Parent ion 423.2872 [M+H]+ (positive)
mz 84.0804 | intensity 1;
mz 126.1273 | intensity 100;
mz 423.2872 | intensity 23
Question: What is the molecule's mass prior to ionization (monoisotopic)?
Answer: 422.2794
Question: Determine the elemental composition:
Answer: C24H34N6O
Question: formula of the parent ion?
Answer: C24H35N6O+
Question: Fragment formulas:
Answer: 126.1273 C8H16N+
Question: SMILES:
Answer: C1CN(c2cccc(C(=O)Nc3ccncc3)n2)CCCN1C1CCN(C(C)C)CC1
Question: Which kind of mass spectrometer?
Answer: Orbitrap ID-X
Question: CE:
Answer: NCE 20
